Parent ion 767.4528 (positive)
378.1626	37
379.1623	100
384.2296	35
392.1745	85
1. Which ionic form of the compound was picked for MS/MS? [2M+H]+
2. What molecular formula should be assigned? C22H29N3O3
3. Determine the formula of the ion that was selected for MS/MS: C44H59N6O6+
4. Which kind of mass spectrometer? Bruker timsTOF Pro 2
5. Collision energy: 20 eV
6. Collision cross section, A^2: 266.5
